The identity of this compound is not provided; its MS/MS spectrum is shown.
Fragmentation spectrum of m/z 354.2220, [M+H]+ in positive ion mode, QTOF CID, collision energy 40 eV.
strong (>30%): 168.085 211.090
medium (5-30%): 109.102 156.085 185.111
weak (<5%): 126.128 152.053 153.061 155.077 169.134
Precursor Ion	C18H32N3O2S+
Formula	C18H31N3O2S
Smiles	CC1(C)CC(NC(=O)NCCc2nc(C(C)(C)C)cs2)C(C)(C)O1
